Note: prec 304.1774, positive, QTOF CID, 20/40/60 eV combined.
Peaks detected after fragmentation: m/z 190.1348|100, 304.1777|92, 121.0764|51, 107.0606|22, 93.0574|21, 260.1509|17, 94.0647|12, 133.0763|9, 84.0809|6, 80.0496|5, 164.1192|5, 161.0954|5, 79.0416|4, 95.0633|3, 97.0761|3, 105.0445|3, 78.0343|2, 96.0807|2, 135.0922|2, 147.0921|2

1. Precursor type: [M+H]+
2. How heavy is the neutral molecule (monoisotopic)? 303.1695
3. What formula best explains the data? C15H21N5O2
4. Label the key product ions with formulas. 260.1509 C13H18N5O+, 190.1348 C11H16N3+, 133.0763 C8H9N2+, 121.0764 C7H9N2+, 107.0606 C6H7N2+, 94.0647 C6H8N+, 93.0574 C6H7N+, 84.0809 C5H10N+
5. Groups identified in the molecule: methoxy; tertiary amine; pyridine; piperazine
6. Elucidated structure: COCc1noc(C(C)N2CCN(c3ccncc3)CC2)n1
7. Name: 1-{1-[3-(methoxymethyl)-1,2,4-oxadiazol-5-yl]ethyl}-4-(pyridin-4-yl)piperazine
